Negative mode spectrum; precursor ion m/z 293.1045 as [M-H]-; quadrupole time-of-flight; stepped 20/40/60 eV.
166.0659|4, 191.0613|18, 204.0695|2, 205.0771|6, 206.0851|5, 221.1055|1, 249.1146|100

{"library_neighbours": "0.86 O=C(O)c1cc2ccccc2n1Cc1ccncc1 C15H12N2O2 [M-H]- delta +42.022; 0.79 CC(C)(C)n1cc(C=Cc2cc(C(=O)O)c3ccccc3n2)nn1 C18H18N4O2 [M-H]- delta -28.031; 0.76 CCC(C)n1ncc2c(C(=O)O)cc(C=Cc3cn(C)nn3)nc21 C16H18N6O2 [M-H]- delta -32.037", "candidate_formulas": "C16H14N4O2 (+0.3 ppm), C9H19F4N2O2P (-0.9 ppm), C16H22OS2 (+1.9 ppm), C10H16F2N4O4 (-7.4 ppm); 34 CHNOPSFCl formulas within 10 ppm", "formula": "C16H14N4O2", "smiles": "n1c(C=Cc2cnnn2C)c(C)c(C(=O)O)c2ccccc12", "name": "3-methyl-2-[2-(1-methyl-1H-1,2,3-triazol-5-yl)ethenyl]quinoline-4-carboxylic acid"}
